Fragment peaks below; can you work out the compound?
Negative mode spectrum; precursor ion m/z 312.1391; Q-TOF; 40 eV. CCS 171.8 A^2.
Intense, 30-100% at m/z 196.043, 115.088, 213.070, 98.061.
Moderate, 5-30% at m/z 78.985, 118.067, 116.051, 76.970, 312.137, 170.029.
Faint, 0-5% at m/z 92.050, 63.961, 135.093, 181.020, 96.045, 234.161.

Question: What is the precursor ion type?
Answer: [M-H]-
Question: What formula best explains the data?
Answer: C14H23N3O3S
Question: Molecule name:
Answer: 4-amino-N-[1-(2-methanesulfonamidophenyl)ethyl]pentanamide
Question: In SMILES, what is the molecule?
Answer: CC(N)CCC(=O)NC(C)c1ccccc1NS(C)(=O)=O
